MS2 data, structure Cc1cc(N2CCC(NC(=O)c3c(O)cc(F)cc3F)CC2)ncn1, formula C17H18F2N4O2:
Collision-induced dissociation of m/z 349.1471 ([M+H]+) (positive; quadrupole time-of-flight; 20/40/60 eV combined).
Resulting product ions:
193.146 | 100; 349.149 | 70 = C17H19F2N4O2+; 122.072 | 25 = C6H8N3+; 95.061 | 6 = C5H7N2+; 176.119 | 3 = C10H14N3+
Collision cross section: 185.6
